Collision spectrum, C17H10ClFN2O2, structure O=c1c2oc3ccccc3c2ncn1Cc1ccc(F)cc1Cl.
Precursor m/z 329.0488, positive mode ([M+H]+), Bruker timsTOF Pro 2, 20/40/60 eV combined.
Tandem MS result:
107.0300 | 6 <C7H4F+>
108.0375 | 4 <C7H5F+>
143.0064 | 100 <C7H5ClF+>
329.0493 | 18 <C17H11ClFN2O2+>
Collision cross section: 171.9
